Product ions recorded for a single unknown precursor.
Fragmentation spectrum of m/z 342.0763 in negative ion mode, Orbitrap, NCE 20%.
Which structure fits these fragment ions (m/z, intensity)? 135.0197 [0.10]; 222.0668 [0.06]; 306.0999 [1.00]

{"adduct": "[M+Cl]-", "neutral_mass": "307.1069", "precursor_ion": "C16H13ClN5O2-", "formula": "C16H13N5O2", "smiles": "Cc1nc(Cn2cccc2C(=O)Nc2cccc(C#N)c2)no1", "name": "N-(3-cyanophenyl)-1-[(5-methyl-1,2,4-oxadiazol-3-yl)methyl]-1H-pyrrole-2-carboxamide"}
